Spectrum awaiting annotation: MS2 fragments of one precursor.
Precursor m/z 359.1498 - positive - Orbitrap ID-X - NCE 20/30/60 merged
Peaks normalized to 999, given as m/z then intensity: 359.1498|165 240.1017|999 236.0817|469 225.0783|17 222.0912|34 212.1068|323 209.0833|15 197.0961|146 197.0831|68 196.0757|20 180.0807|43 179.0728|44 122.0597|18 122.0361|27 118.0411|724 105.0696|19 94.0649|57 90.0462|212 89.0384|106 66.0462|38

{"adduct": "[M+H]+", "formula": "C21H18N4O2", "smiles": "COc1ccccc1NC(=O)c1ccc(Cn2nnc3ccccc32)cc1"}
